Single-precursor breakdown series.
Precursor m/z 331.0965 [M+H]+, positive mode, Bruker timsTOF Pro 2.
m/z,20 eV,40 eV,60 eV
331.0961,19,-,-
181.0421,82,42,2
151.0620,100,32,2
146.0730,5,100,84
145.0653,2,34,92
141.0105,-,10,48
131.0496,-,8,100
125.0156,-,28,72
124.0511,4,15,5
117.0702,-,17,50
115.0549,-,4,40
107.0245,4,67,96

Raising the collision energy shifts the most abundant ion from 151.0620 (C6H7N4O+) to 131.0496 (C9H7O+).
FORMULA: C16H15ClN4O2
SMILES: Cc1noc2ncnc(NC3CCCOc4c(Cl)cccc43)c12
NAME: N-(9-chloro-2,3,4,5-tetrahydro-1-benzoxepin-5-yl)-3-methyl-[1,2]oxazolo[5,4-d]pyrimidin-4-amine
